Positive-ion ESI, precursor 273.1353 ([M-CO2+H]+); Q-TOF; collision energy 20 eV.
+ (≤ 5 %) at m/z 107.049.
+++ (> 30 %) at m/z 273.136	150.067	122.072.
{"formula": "C15H16N4O4", "fragments": "150.067 C7H8N3O+, 122.072 C6H8N3+", "smiles": "CCc1nc(C2CCCN2C(=O)c2ccc(C(=O)O)nc2)no1"}
